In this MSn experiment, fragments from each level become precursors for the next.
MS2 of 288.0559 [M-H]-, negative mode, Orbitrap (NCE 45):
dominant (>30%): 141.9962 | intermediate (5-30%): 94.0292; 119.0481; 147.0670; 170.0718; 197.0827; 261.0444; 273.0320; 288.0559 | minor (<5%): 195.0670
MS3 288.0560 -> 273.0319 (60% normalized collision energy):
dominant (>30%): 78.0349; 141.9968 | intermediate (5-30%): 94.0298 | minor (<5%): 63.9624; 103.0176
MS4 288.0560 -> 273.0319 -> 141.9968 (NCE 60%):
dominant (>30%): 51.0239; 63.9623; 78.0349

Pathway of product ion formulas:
C12H10N5O2S- -(CH3)-> C11H7N5O2S- -(C6H3N4)-> C5H4NO2S-
Q: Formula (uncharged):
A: C12H11N5O2S
Q: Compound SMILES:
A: Cc1cnn2cc(NS(=O)(=O)c3cccnc3)cnc12
